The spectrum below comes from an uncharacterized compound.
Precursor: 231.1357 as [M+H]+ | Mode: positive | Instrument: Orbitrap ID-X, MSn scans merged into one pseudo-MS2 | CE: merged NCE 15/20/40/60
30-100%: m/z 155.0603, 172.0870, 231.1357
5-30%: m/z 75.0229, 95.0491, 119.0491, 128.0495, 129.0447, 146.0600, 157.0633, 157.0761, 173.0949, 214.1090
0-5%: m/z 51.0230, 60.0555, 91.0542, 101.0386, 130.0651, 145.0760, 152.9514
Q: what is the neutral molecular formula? C11H14N6. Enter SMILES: N=C(N)c1cccc2c1CCC2=NN=C(N)N. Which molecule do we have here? Sardomozide.
